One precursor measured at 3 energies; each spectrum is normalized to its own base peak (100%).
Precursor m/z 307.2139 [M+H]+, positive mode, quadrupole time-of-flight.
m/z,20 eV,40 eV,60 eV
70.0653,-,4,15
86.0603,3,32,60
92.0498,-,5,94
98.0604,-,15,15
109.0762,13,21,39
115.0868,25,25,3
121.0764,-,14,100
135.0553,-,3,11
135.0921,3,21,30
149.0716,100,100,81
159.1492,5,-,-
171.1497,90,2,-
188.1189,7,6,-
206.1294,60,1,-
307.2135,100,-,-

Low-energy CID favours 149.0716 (C8H9N2O+), whereas high-energy CID favours 121.0764 (C7H9N2+).
fragments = 206.1294 C11H16N3O+, 171.1497 C9H19N2O+, 149.0716 C8H9N2O+, 135.0921 C8H11N2+, 135.0553 C7H7N2O+, 121.0764 C7H9N2+, 115.0868 C5H11N2O+, 109.0762 C6H9N2+
formula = C16H26N4O2
smiles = Cc1cccc(NC(=O)CN(C)C(C)C(=O)NC(C)(C)C)n1
